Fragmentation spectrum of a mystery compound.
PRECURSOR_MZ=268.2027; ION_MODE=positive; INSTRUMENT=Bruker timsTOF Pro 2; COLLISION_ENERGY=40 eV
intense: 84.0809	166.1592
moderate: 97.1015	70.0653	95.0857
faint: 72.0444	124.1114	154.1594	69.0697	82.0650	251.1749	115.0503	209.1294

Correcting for [M+H]+, the parent compound comes out at 268.2027 - 1.0073 = 267.1954 Da.
Tolerance 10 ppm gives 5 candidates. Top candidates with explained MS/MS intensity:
C7H25N9S +0.2 ppm, 70%
C14H25N3O2 +2.8 ppm, 100%
C7H22FN9O +8.6 ppm, 70%
A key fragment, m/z 166.1592, matches C11H20N+ derived from C14H25N3O2 and has no counterpart in C7H25N9S.
Top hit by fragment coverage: C14H25N3O2 [+2.8 ppm, RDBE 4]
Going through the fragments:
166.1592 C11H20N+, loss of C3H6N2O2
124.1114 C8H14N+, loss of C6H12N2O2
97.1015 C7H13+, loss of C7H13N3O2
95.0857 C7H11+, loss of C7H15N3O2
84.0809 C5H10N+, loss of C9H16N2O2
72.0444 C3H6NO+, loss of C11H20N2O
70.0653 C4H8N+, loss of C10H18N2O2
Structure: C=CCN(CCC(=O)NC(N)=O)CC1CCCCC1 (C14H25N3O2).
